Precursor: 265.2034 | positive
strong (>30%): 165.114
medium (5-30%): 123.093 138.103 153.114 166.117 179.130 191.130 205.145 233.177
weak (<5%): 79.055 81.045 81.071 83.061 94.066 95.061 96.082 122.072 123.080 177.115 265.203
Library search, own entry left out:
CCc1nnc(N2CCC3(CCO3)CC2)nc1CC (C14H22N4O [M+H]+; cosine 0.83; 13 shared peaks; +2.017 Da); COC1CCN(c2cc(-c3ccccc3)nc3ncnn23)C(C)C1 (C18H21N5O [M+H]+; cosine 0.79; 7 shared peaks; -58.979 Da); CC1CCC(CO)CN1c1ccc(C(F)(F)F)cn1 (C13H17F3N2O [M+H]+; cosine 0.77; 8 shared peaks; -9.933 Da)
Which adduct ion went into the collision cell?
[M+H]+
If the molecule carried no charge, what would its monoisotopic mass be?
264.1950
Proposed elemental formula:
C14H24N4O
What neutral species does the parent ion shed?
CH4O (methanol) to 233.177
Proposed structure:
CCc1nnc(N2CCC(OC)CC2C)nc1CC
Name:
5,6-diethyl-3-(4-methoxy-2-methylpiperidin-1-yl)-1,2,4-triazine
MS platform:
Bruker timsTOF Pro 2
Which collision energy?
40 eV
